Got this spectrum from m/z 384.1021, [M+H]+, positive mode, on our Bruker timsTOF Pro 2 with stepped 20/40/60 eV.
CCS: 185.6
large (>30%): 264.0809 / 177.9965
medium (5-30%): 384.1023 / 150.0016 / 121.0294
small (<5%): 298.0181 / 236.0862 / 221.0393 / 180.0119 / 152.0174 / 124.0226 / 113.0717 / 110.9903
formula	C19H17N3O4S
smiles	O=C(c1cnc(-c2ccco2)s1)N1CCN(C(=O)c2ccccc2O)CC1
